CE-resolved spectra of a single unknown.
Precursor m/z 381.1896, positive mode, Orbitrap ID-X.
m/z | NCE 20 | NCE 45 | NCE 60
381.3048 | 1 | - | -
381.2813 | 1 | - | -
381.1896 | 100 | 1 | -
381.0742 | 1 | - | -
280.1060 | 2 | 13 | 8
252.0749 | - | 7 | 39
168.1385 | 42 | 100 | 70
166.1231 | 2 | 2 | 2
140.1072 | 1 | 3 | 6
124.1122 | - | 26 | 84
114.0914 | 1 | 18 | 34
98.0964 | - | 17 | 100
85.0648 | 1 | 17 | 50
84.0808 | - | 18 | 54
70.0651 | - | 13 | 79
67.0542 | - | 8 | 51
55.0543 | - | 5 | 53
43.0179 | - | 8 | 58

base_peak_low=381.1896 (C19H24F3N4O+); base_peak_high=98.0964 (C6H12N+)
Which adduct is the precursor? [M+H]+. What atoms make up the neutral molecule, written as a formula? C19H23F3N4O. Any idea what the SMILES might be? FC(F)(F)c1nc(NC2CCN(CC3CCCO3)CC2)c2ccccc2n1.
